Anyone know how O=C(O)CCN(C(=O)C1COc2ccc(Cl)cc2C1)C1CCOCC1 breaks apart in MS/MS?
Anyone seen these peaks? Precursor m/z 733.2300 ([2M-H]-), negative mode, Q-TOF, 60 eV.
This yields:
mz	RA	annotation
167.027	6.3	C9H8ClO-
172.098	12.4	C8H14NO3-
294.089	100.0	C15H17ClNO3-
Collision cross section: 261.3
